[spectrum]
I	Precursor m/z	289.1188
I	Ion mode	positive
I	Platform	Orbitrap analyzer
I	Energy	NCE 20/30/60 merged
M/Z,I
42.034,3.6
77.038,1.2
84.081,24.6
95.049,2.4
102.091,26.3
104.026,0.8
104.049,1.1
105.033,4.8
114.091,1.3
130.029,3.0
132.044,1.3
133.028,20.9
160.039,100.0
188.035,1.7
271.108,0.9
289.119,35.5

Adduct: [M+H]+
Neutral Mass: 288.1110
Precursor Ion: C15H17N2O4+
Fragments: 160.039 C9H6NO2+; 133.028 C8H5O2+; 105.033 C7H5O+; 102.091 C5H12NO+; 84.081 C5H10N+; 42.034 C2H4N+
Diagnostic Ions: 105.033 = benzoyl
Formula: C15H16N2O4
Rdbe: 9
Groups: amide, imide, alcohol, benzene ring
Smiles: CCC1(O)CN(C(=O)CN2C(=O)c3ccccc3C2=O)C1
